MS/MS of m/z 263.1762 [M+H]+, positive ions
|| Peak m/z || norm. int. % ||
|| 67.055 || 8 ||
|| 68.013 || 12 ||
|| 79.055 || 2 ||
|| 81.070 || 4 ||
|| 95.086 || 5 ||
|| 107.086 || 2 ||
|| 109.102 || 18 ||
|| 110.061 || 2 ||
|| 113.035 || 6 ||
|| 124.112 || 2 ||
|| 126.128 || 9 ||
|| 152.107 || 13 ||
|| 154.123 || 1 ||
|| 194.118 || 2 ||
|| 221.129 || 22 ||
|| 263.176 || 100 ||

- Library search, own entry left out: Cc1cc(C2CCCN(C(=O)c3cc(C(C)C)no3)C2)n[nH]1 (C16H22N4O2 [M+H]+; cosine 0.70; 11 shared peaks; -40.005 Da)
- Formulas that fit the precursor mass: C8H22N8S (+0.4 ppm), C15H22N2O2 (+3.0 ppm), C13H27O3P (-3.3 ppm), C8H19FN8O (+8.9 ppm), C12H26N2O2S (-9.8 ppm); 8 CHNOPSFCl formulas within 10 ppm
- Which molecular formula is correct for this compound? C15H22N2O2
- Which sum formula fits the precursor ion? C15H23N2O2+
- Determine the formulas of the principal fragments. 221.129 C12H17N2O2+; 152.107 C9H14NO+; 126.128 C8H16N+; 109.102 C8H13+; 68.013 C3H2NO+
- Inferred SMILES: CC(C)c1cc(C(=O)N2CC3CCCCC3C2)on1
- Which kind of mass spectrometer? Bruker timsTOF Pro 2
- Energy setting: 20/40/60 eV combined
- Collision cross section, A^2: 166.6
